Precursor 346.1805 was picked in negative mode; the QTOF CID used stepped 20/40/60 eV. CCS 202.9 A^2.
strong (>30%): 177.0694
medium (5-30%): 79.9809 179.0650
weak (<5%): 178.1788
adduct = [M-H]-
neutral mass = 347.1879
fragments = 177.0694 C6H13N2O2S-, 79.9809 H2NO2S-
formula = C15H29N3O4S
rdbe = 3
smiles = COC1(CNC(=O)N2CCC(CS(N)(=O)=O)CC2)CCCCC1
